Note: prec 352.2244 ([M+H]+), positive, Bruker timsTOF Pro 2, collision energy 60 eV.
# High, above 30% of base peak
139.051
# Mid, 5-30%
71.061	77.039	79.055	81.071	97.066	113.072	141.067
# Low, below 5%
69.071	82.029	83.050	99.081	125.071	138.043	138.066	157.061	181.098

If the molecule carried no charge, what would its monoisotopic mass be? 351.2158
Based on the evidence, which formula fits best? C18H29N3O4
Connectivity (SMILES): Cc1nn(C)c(OCC2CCCCO2)c1C(=O)NCCC1(O)CCC1
